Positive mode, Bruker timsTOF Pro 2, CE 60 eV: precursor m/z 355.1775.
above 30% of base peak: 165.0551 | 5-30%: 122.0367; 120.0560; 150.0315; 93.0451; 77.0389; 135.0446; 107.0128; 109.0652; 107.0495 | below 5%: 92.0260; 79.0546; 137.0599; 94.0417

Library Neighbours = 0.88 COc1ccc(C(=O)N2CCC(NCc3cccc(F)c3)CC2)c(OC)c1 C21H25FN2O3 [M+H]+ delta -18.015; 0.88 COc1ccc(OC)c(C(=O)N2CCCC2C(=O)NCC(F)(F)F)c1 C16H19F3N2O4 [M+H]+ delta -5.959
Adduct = [M+H]+
Formula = C19H22N4O3
Precursor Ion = C19H23N4O3+
Diagnostic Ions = 135.0446 = methylenedioxybenzyl or methoxybenzoyl; 77.0389 = phenyl
Name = 2,4-dimethoxy-N-(2-methyl-1-{[1,2,4]triazolo[4,3-a]pyridin-3-yl}propyl)benzamide
Smiles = COc1ccc(C(=O)NC(c2nnc3ccccn23)C(C)C)c(OC)c1
